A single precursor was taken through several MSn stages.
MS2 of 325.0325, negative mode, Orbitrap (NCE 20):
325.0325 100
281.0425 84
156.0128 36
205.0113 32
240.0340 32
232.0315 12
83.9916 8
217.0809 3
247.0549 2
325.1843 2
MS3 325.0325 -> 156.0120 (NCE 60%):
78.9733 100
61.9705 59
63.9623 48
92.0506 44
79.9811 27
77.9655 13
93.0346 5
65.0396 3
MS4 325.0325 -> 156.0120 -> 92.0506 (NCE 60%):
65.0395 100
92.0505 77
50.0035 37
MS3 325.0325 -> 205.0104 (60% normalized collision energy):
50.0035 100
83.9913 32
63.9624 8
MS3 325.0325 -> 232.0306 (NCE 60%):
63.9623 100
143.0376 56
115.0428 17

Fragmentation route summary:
C13H13N2O4S2- -(C7H7NO2S)-> C6H6NO2S-
C13H13N2O4S2- -(C7H4O2)-> C6H9N2O2S2-
Q: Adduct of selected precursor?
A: [M-H]-
Q: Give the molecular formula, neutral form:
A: C13H14N2O4S2
Q: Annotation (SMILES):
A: CC(C)(NS(=O)(=O)c1cccc(C(=O)O)c1)c1nccs1
